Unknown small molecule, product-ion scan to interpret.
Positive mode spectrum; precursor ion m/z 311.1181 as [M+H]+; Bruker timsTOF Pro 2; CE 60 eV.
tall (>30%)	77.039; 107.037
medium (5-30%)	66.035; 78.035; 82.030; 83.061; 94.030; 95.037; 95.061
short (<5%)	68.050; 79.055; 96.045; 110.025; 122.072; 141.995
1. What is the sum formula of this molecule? C13H18N4O3S
2. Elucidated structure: CCOc1ccc(S(=O)(=O)NCCn2cc(C)cn2)cn1
